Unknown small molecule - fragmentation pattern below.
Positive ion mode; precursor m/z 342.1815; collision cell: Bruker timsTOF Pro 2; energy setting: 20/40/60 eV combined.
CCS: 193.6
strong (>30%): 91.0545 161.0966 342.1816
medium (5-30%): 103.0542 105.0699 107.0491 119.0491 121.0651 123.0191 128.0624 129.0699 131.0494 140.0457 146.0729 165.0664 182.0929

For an [M+H]+ ion, the uncharged species has mass 342.1815 - 1.0073 = 341.1742 Da.
Tolerance 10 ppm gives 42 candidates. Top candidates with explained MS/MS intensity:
C19H23N3O3 +0.8 ppm, 100%
C16H24FN3O4 -2.5 ppm, 100%
C14H24ClN7O +3.3 ppm, 100%
C13H24N7O2P +3.9 ppm, 100%
C12H20FN9O2 +5.3 ppm, 100%
Tie-break: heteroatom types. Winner C19H23N3O3 (+0.8 ppm, RDBE 10); runner-up C16H24FN3O4 needs more element kinds.
Fragment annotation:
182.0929 C8H12N3O2+, loss of C11H12O
161.0966 C11H13O+, loss of C8H11N3O2
146.0729 C8H8N3+, loss of C11H16O3
140.0457 C5H6N3O2+, loss of C14H18O
131.0494 C9H7O+, loss of C10H17N3O2
129.0699 C10H9+, loss of C9H15N3O3
123.0191 C5H3N2O2+, loss of C14H21NO
121.0651 C8H9O+, loss of C11H15N3O2
91.0545 C7H7+, loss of C12H17N3O3; benzyl/tropylium
Q: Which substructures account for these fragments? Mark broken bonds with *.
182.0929 *NC(=O)c1ccc(=O)n(CCC)n1
161.0966 *C(c1ccc(OC)cc1)C1CC1
140.0457 *NC(=O)c1ccc(=O)n(*)n1
129.0699 *c1ccc(C(*)C2CC2)cc1
Thus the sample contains N-[cyclopropyl(4-methoxyphenyl)methyl]-6-oxo-1-propyl-1,6-dihydropyridazine-3-carboxamide (C19H23N3O3), drawn as CCCn1nc(C(=O)NC(c2ccc(OC)cc2)C2CC2)ccc1=O.
